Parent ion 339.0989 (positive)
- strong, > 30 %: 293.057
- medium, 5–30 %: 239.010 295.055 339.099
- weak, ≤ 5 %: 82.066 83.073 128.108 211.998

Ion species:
[M+H]+
Monoisotopic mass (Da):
338.0912
Formula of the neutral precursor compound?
C13H17F3N2O3S
What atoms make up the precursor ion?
C13H18F3N2O3S+
Annotated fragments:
293.057 C11H12F3N2O2S+; 239.010 C7H6F3N2O2S+; 128.108 C7H14NO+
Q: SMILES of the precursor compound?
CCOC1CCCN(S(=O)(=O)c2ccc(C(F)(F)F)nc2)C1
Which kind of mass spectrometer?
Bruker timsTOF Pro 2
Which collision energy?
20 eV
CCS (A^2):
166.4
